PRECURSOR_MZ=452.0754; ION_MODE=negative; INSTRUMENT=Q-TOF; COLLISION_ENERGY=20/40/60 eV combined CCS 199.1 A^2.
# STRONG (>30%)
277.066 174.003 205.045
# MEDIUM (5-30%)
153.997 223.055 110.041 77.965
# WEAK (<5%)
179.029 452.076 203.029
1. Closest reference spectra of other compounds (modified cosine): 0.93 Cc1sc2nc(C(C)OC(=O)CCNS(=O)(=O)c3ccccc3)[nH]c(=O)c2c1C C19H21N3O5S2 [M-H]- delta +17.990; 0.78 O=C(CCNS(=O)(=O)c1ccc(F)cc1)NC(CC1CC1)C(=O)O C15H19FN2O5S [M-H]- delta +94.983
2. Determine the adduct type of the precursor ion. [M-H]-
3. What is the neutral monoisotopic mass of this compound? 453.0828
4. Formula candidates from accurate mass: C19H20FN3O5S2 (-0.4 ppm), C10H20F5N3O9S (-3.0 ppm), C18H12F5N7S (+7.0 ppm), C18H19F4NO6S (-9.4 ppm), C20H17F2NO9 (-9.8 ppm); 324 CHNOPSFCl formulas within 10 ppm
5. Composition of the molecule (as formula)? C19H20FN3O5S2
6. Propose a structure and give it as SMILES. O(C(=O)CCNS(=O)(=O)c1ccccc1F)C(C)c1nc2sc(C)c(C)c2c(=O)[nH]1
7. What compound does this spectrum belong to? 1-{5,6-dimethyl-4-oxo-3H,4H-thieno[2,3-d]pyrimidin-2-yl}ethyl 3-(2-fluorobenzenesulfonamido)propanoate
